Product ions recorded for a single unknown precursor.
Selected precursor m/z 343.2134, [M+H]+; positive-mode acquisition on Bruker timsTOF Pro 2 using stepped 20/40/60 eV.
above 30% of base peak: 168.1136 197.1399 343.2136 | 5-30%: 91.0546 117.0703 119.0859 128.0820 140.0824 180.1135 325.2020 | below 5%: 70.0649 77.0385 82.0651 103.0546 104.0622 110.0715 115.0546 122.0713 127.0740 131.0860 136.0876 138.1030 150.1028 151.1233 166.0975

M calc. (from [M+H]+): 343.2134 - 1.0073 = 342.2061 Da
Formula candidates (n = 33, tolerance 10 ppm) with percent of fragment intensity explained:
C19H26N4O2 +1.6 ppm, 100%
C16H27FN4O3 -1.7 ppm, 96%
C12H23FN10O +6.1 ppm, 100%
C16H30N4O2S -8.3 ppm, 96%
Candidate C19H26N4O2 preferred (+1.6 ppm, RDBE 9); candidates such as C12H23FN10O achieve the same coverage only with more heteroatom kinds.
Fragment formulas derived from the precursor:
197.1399 C9H17N4O+, loss of C10H10O
180.1135 C9H14N3O+, loss of C10H13NO
168.1136 C8H14N3O+, loss of C11H13NO
140.0824 C6H10N3O+, loss of C13H17NO
119.0859 C9H11+, loss of C10H16N4O2
117.0703 C9H9+, loss of C10H18N4O2
91.0546 C7H7+, loss of C12H20N4O2; benzyl/tropylium
Explained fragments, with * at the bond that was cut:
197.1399 *N1CCCC(c2nnc(CO)n2C)C1
180.1135 *CCCC(C*)c1nnc(CO)n1C
119.0859 *Cc1ccccc1CC
117.0703 *Cc1ccccc1CC
Correct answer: c1(CO)nnc(C2CCCN(C(=O)Cc3ccccc3CC)C2)n1C with formula C19H26N4O2
